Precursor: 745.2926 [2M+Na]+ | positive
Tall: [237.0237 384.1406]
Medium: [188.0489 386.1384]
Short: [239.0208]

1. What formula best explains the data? C20H24FNO2S
2. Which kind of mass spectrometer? Bruker timsTOF Pro 2
3. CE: 20/40/60 eV combined
4. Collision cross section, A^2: 270.4
